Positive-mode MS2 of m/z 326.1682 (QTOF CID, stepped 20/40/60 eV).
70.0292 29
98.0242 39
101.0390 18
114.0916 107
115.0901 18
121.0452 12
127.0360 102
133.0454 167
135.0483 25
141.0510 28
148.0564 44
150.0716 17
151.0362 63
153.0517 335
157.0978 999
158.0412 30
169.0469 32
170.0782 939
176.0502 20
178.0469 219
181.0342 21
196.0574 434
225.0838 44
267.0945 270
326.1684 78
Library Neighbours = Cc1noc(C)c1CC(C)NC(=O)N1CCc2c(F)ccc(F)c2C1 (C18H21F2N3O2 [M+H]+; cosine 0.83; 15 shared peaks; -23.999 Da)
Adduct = [M+H]+
Formula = C16H21F2N3O2
Fragments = 267.0945 C13H13F2N2O2+, 196.0574 C10H8F2NO+, 170.0782 C9H10F2N+, 157.0978 C7H13N2O2+, 153.0517 C9H7F2+
Smiles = CCCNC(=O)CCNC(=O)N1CCc2c(F)ccc(F)c2C1
